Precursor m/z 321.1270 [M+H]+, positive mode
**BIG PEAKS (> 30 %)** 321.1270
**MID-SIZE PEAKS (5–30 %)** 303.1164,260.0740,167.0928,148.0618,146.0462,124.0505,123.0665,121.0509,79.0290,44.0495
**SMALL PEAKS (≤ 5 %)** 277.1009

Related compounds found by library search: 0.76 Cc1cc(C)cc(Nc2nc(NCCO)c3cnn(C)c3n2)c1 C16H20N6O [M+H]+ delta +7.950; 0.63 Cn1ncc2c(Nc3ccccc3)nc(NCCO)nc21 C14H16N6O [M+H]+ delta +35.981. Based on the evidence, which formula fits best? C14H14F2N6O. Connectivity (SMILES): Cn1ncc2c(NCCO)nc(Nc3ccc(F)c(F)c3)nc21. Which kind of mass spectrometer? Orbitrap ID-X, MSn scans merged into one pseudo-MS2. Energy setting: NCE 20/40/45/60 merged.
